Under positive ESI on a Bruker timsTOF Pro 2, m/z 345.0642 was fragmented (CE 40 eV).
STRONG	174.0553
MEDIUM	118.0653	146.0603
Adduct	[M+H]+
Fragments	174.0553 C10H8NO2+, 146.0603 C9H8NO+, 118.0653 C8H8N+
Formula	C17H13ClN2O4
Groups	carboxylic acid, amide, lactam, benzene ring, aryl chloride
Smiles	O=C1CCc2cc(C(=O)Nc3cc(Cl)cc(C(=O)O)c3)ccc2N1
